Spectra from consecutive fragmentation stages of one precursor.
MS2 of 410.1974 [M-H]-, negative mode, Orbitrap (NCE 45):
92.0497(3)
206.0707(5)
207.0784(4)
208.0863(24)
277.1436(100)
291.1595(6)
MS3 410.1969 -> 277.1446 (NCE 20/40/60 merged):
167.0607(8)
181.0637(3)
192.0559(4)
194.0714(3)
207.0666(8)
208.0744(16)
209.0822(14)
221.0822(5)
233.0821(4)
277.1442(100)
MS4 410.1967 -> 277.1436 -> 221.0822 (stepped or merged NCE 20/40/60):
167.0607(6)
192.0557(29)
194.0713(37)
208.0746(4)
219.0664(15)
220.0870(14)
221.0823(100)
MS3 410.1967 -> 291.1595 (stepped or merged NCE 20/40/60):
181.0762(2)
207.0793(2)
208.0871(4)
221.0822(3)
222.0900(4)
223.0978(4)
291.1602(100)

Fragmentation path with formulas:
C25H24N5O- -(C8H7NO)-> C17H17N4-
C25H24N5O- -(C7H5NO)-> C18H19N4-
Formula: C25H25N5O. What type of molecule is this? Substituted pyrroles. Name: N-PHENYL-2-[7-PHENYL-4-(PIPERIDIN-1-YL)-5H-PYRROLO[3,2-D]PYRIMIDIN-5-YL]ACETAMIDE. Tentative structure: C1CCCCN1c1ncnc2c(-c3ccccc3)cn(CC(=O)Nc3ccccc3)c12.
